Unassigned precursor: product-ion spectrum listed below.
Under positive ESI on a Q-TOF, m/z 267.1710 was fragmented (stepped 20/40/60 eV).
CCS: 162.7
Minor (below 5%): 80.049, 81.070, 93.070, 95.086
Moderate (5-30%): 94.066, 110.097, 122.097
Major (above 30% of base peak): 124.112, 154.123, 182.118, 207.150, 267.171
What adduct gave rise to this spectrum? [M+H]+. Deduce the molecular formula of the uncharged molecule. C14H22N2O3. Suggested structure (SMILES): C1C2CCCC2C(C(=O)OC)N1CC(=O)NC1CC1.
